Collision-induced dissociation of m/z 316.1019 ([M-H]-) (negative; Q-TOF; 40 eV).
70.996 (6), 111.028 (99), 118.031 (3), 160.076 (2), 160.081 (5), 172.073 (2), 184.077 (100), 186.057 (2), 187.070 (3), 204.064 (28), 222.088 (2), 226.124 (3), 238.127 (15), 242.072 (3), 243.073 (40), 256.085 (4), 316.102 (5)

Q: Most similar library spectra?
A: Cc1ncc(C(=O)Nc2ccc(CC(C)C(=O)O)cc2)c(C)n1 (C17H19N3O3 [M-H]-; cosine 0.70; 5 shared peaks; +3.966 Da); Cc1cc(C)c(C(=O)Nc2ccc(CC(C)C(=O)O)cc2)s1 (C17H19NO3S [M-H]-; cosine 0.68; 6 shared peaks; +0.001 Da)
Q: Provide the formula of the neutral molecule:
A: C17H19NO3S
Q: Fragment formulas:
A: 243.073 C14H13NOS-, 111.028 C6H7S-
Q: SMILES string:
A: Cc1scc(C(=O)Nc2ccc(CC(C)C(=O)O)cc2)c1C
